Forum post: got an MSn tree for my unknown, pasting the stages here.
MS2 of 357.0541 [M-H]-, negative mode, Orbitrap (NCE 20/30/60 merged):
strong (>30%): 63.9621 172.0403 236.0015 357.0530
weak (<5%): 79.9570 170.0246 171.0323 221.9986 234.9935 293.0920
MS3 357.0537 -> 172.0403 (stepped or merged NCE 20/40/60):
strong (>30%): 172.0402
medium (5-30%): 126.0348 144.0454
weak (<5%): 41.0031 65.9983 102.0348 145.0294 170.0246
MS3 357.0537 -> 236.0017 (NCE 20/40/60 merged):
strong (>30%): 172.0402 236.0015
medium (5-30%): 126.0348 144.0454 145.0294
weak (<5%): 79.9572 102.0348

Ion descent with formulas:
C17H13N2O5S- -(C7H7NO)-> C10H6NO4S-
Give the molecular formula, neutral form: C17H14N2O5S. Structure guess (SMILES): Oc1ccc(C)cc1N=Nc1c(O)cc(S(=O)(=O)O)c2ccccc12. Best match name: Calmagite.
